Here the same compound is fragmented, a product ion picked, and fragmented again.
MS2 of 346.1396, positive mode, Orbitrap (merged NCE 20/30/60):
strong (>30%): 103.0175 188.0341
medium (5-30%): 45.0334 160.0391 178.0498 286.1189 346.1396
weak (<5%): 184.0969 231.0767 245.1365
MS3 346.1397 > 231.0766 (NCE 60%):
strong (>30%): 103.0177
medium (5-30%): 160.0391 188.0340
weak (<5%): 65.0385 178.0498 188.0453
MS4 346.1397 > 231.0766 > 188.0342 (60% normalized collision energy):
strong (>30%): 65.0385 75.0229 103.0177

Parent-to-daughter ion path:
C17H20N3O5+ -(C5H9NO2)-> C12H11N2O3+ -(C2H5N)-> C10H6NO3+
Q: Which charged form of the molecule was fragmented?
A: [M+H]+
Q: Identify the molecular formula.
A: C17H19N3O5
Q: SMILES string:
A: COCC(=O)N1CCN(C(=O)c2ccc3c(c2)C(=O)N(C)C3=O)CC1
